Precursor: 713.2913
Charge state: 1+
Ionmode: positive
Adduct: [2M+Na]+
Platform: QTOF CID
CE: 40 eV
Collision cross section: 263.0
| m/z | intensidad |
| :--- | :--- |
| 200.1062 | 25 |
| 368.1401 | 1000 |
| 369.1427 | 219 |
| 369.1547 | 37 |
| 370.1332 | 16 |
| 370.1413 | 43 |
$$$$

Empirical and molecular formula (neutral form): C18H23N3O2S
What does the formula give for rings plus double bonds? 9
